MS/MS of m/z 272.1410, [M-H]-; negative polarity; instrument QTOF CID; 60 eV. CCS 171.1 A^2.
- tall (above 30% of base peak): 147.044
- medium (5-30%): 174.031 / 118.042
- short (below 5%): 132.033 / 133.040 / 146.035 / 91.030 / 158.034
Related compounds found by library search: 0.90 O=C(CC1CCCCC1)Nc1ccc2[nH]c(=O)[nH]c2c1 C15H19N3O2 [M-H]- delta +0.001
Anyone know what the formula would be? C15H19N3O2
Elemental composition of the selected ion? C15H18N3O2-
Formula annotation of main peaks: 174.031 C8H4N3O2-; 132.033 C7H4N2O-; 118.042 C6H4N3-
Annotation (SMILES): O=C(Nc1ccc2[nH]c(=O)[nH]c2c1)C1CCCCCC1
